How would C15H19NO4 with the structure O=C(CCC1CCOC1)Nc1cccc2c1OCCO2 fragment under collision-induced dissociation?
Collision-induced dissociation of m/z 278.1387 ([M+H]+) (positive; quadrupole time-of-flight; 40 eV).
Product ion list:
[77.039:2.3] "C6H5+"; [79.054:7.2] "C6H7+";
[80.050:3.0] "C5H6N+"; [81.070:13.5] "C6H9+";
[83.050:37.5] "C5H7O+"; [96.044:6.0] "C5H6NO+";
[106.065:3.3] "C7H8N+"; [107.049:7.1] "C7H7O+";
[108.045:5.6] "C6H6NO+"; [109.065:3.4] "C7H9O+";
[124.040:7.7] "C6H6NO2+"; [132.045:2.6] "C8H6NO+";
[135.044:4.8] "C8H7O2+"; [136.040:2.6] "C7H6NO2+";
[152.071:100.0] "C8H10NO2+"; [178.050:4.4] "C9H8NO3+"
Collision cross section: 164.9
